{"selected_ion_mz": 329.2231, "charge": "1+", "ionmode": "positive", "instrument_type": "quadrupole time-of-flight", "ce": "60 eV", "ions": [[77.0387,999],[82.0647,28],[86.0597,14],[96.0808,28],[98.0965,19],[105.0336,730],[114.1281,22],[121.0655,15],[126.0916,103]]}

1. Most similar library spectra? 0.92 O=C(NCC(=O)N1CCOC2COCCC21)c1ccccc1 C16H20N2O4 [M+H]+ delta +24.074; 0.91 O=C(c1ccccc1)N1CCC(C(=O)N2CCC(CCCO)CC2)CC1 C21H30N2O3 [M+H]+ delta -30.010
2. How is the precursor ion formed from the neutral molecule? [M+H]+
3. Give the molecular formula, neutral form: C20H28N2O2
4. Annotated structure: CCC1CC(C)CN1C(=O)C1CCN(C(=O)c2ccccc2)CC1
